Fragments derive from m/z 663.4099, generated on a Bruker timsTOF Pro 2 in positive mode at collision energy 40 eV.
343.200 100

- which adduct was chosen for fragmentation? [2M+Na]+
- Assigned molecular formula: C18H28N2O3
- Major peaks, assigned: 343.200 C18H28N2NaO3+
- double_bond_equivalents: 6
